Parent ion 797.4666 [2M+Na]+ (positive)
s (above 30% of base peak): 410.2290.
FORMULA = C19H29N7O2
PRECURSOR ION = C38H58N14NaO4+
INSTRUMENT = Bruker timsTOF Pro 2
COLLISION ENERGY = stepped 20/40/60 eV
CCS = 273.1
